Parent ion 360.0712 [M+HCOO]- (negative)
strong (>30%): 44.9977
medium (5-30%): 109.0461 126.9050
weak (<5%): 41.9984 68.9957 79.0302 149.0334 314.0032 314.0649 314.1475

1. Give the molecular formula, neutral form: C17H14FNO2S
2. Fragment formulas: 314.0649 C17H13FNO2S-; 109.0461 C7H6F-
3. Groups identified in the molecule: amide; benzene ring; furan; thiophene; aryl fluoride
4. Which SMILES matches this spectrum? c1csc(-c2ccc(CNC(=O)Cc3ccc(F)cc3)o2)c1
5. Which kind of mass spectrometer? Orbitrap ID-X, MSn scans merged into one pseudo-MS2
6. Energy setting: stepped or merged NCE 15/20/40/60
